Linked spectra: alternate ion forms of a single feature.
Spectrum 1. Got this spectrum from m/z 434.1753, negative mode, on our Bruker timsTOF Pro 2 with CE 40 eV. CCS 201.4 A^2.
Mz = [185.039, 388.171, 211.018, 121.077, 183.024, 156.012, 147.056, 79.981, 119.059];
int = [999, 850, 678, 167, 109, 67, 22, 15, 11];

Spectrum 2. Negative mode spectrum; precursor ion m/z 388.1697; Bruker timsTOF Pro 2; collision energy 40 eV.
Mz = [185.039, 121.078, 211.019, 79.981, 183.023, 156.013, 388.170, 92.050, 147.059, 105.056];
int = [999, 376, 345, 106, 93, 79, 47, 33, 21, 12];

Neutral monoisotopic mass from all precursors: 389.1771 from 434.1753 as [M+HCOO]-, 389.1770 from 388.1697 as [M-H]-.
1. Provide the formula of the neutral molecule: C20H27N3O3S
2. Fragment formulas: from the [M-H]- precursor, 185.039 C7H9N2O2S-; 183.023 C7H7N2O2S-; 156.013 C6H6NO2S-; 121.078 C7H9N2-; 79.981 H2NO2S-
3. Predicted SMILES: CC(C)C(CNC(=O)NCc1cccc(S(N)(=O)=O)c1)Cc1ccccc1
